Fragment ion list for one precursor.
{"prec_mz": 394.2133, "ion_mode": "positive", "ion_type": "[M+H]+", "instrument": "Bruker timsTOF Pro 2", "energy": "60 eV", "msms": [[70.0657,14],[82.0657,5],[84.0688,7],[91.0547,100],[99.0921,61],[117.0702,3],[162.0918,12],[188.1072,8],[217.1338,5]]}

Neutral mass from [M+H]+: 394.2133 - 1.0073 = 393.2060 Da.
Got 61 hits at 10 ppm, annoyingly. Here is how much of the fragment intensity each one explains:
C16H27N9OS +0.2 ppm, 100%
C20H28FN3O4 -0.9 ppm, 100%
C23H27N3O3 +2.0 ppm, 100%
C13H25F2N9O3 +3.0 ppm, 100%
Equal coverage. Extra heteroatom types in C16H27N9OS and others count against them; C23H27N3O3 stands (+2.0 ppm, RDBE 12).
Top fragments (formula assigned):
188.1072 C12H14NO+, loss of C11H14N2O2
162.0918 C10H12NO+, loss of C13H16N2O2
99.0921 C5H11N2+, loss of C18H17NO3
91.0547 C7H7+, loss of C16H21N3O3; benzyl/tropylium
70.0657 C4H8N+, loss of C19H20N2O3
Compound: 1-(3,4-dihydro-2H-1,4-benzoxazin-4-yl)-3-[4-(2-phenylacetyl)piperazin-1-yl]propan-1-one. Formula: C23H27N3O3. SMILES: O=C(Cc1ccccc1)N1CCN(CCC(=O)N2CCOc3ccccc32)CC1.
